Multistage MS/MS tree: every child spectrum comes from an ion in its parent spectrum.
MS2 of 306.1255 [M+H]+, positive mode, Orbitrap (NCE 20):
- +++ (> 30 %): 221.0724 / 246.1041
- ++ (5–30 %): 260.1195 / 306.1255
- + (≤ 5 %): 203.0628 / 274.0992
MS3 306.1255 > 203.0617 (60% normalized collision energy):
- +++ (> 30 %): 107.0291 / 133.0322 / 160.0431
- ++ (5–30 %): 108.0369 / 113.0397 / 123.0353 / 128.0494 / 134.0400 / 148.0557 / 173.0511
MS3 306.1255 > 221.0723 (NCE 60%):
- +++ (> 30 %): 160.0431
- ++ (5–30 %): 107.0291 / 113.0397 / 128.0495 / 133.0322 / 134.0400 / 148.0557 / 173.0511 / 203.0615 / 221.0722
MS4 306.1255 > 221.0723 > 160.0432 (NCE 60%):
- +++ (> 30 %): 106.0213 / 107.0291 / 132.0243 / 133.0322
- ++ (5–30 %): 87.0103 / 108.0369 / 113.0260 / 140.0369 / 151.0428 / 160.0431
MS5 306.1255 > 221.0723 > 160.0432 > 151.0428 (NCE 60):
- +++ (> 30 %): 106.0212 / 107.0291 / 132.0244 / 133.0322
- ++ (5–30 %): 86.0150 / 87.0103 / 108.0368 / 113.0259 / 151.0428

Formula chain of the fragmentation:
C15H17FN3O3+ -(C4H9NO2)-> C11H8FN2O+
1. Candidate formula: C15H16FN3O3
2. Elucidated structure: COC(=O)C(C)NC(=O)c1cc(C)n(-c2cccc(F)c2)n1
